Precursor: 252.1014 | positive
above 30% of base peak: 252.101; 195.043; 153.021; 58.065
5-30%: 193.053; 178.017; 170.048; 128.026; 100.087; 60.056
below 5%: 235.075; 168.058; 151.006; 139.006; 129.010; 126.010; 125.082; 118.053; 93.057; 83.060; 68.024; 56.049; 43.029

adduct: [M+H]+
formula: C11H14ClN5
fragments: 195.043 C8H8ClN4+, 153.021 C7H6ClN2+, 58.065 C3H8N+
class: Organoheterocyclic compounds > Triazines > Aminotriazines
groups: aniline nitrogen; guanidine; benzene ring; aryl chloride
name: Cycloguanil
smiles: CC1(C)N=C(N)N=C(N)N1c1ccc(Cl)cc1
instrument: Orbitrap ID-X
collision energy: NCE 20/30/60 merged
